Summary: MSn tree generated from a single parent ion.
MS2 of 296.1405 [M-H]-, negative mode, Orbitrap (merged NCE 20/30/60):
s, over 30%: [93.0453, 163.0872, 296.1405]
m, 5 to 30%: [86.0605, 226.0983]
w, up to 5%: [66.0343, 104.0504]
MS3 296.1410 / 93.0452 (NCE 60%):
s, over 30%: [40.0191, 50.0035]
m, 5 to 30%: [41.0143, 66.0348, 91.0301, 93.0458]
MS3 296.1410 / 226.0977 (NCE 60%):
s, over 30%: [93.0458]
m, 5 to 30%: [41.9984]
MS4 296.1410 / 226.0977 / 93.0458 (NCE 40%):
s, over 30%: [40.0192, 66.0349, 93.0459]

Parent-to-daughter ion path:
C17H18N3O2-, minus C12H13NO2 gives C5H5N2-
C17H18N3O2-, minus C4H6O gives C13H12N3O-, minus C8H7NO gives C5H5N2-
1. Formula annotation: C17H19N3O2
2. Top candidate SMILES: C(=O)(NCc1ccccc1)c1ccnc(NC(=O)C(C)C)c1
